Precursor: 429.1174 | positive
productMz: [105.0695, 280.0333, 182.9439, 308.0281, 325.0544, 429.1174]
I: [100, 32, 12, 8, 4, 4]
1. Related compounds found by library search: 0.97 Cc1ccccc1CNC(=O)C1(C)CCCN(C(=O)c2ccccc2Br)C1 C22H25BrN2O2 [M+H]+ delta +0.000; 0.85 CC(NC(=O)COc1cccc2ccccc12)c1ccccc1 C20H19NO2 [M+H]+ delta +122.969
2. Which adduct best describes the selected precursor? [M+H]+
3. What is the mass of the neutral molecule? 428.1099
4. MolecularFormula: C22H25BrN2O2
5. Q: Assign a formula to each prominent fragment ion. 280.0333 C13H15BrNO+, 182.9439 C7H4BrO+, 105.0695 C8H9+
6. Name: 1-(3-bromobenzoyl)-3-methyl-N-[(4-methylphenyl)methyl]piperidine-3-carboxamide
7. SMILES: Cc1ccc(CNC(=O)C2(C)CCCN(C(=O)c3cccc(Br)c3)C2)cc1
8. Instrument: Orbitrap ID-X
9. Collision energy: 30% (normalized)
